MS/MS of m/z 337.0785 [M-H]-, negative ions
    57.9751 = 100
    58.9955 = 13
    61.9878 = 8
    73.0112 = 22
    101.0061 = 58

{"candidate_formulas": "C16H19ClN2O2S (+0.6 ppm), C9H19FO12 (-0.8 ppm), C24H15Cl (-1.3 ppm); 54 CHNOPSFCl formulas within 5 ppm", "formula": "C16H19ClN2O2S", "rdbe": "8", "smiles": "CC(C)(C)NC(=O)CSCc1cc(-c2ccc(Cl)cc2)no1", "instrument": "Orbitrap ID-X", "collision_energy": "NCE 60"}
